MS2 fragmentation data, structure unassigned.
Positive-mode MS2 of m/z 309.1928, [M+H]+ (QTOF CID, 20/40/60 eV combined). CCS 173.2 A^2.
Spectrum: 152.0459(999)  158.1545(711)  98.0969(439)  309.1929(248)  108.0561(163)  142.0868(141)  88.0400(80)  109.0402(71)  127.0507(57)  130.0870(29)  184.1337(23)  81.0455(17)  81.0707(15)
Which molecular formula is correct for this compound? C15H24N4O3. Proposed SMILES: CCCOC1CCCN(C(=O)Nc2ccnc(OC)n2)CC1. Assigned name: N-(2-methoxypyrimidin-4-yl)-4-propoxyazepane-1-carboxamide.
